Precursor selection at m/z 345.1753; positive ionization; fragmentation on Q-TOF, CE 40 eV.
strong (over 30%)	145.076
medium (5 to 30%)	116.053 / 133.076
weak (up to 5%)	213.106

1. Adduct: [M+H]+
2. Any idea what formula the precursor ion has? C18H25N4OS+
3. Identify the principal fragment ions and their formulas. 145.076 C9H9N2+; 133.076 C8H9N2+; 116.053 C5H10NS+
4. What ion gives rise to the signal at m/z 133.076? C8H9N2+
5. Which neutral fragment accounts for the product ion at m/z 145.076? C9H16N2OS
6. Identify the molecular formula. C18H24N4OS
7. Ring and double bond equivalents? 9
8. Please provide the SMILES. Cc1ccc2ncc(CN3CCCC3C(=O)N3CCSCC3)n2c1
